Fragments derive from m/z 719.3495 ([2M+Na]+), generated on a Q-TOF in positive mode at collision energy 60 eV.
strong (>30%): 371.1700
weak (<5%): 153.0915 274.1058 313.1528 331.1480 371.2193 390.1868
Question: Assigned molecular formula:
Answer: C17H24N4O4
Question: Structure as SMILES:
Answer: O=C(NC1CC(O)C12CCOCC2)c1cc(N2CCOCC2)ncn1
Question: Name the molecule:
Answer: N-[(1R,3R)-3-hydroxy-7-oxaspiro[3.5]nonan-1-yl]-6-(morpholin-4-yl)pyrimidine-4-carboxamide
